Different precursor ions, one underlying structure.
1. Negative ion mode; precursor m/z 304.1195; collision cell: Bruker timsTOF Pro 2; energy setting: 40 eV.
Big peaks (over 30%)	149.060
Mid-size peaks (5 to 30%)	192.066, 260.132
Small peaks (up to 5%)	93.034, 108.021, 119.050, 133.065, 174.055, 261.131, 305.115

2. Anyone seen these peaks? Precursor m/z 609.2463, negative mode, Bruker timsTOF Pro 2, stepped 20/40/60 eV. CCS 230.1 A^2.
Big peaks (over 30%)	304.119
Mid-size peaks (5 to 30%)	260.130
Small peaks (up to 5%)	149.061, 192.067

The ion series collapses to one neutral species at 305.1268 from 304.1195 as [M-H]-, 305.1268 from 609.2463 as [2M-H]-.
Q: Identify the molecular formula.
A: C16H19NO5
Q: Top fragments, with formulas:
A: from the [M-H]- precursor, 192.066 C10H10NO3-, 174.055 C10H8NO2-, 149.060 C9H9O2-, 119.050 C8H7O-, 108.021 C6H4O2-
Q: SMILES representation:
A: CC1(C(=O)O)CCN(C(=O)c2ccc3c(c2)OCCCO3)C1
Q: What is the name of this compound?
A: 1-(3,4-dihydro-2H-1,5-benzodioxepine-7-carbonyl)-3-methylpyrrolidine-3-carboxylic acid
